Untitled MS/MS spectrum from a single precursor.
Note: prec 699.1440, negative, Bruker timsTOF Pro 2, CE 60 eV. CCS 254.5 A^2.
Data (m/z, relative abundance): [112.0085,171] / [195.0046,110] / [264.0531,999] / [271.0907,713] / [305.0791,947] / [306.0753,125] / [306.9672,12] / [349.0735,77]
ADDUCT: [2M-H]-
NEUTRAL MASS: 350.0759
FRAGMENTS: 305.0791 C15H17N2OS2-
FORMULA: C16H18N2O3S2
GROUPS: carboxylic acid; amide; thiophene; thiazole
SMILES: O=C(O)c1csc(CNC(=O)C2(c3cccs3)CCCCC2)n1
